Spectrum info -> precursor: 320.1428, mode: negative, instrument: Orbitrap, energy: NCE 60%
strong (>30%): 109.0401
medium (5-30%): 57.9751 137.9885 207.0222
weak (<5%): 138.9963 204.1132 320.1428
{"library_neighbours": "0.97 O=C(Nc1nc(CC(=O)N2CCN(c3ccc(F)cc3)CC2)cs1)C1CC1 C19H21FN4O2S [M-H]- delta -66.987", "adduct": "[M-H]-", "neutral_mass": "321.1511", "candidate_formulas": "C11H23F4N3OS (+0.9 ppm), C14H25FNO4P (-1.4 ppm), C16H23N3O2S (-3.2 ppm), C14H17F2N7 (-4.0 ppm), C14H22F3N3S (+4.4 ppm); 16 CHNOPSFCl formulas within 5 ppm", "formula": "C16H23N3O2S", "fragments": "207.0222 C9H7N2O2S-, 137.9885 C5H2N2OS-", "smiles": "CCC1CCCCN1C(=O)Cc1csc(NC(=O)C2CC2)n1"}
